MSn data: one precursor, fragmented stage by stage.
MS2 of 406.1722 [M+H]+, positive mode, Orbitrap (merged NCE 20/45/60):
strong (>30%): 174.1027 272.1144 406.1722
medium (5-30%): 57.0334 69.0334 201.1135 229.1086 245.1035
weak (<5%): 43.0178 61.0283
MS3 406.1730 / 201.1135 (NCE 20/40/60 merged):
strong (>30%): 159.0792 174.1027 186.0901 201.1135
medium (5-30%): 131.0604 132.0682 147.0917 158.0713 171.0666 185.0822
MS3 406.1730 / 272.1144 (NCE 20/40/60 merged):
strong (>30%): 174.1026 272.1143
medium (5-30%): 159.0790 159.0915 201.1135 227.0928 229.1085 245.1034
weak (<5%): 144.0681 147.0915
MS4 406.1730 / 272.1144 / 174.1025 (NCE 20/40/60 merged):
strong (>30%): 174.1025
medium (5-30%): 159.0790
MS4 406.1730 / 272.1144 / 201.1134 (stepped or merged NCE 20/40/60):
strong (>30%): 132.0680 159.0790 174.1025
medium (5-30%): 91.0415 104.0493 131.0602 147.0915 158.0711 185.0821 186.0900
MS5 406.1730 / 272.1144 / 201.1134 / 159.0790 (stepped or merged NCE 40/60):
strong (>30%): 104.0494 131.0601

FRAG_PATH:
C18H24N5O6+, minus C5H10O4 gives C13H14N5O2+
1. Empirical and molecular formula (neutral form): C18H23N5O6
2. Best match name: Roseoflavin
3. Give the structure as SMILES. Cc1cc2nc3c(=O)[nH]c(=O)nc-3n(CC(O)C(O)C(O)CO)c2cc1N(C)C
4. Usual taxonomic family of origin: Streptomycetaceae
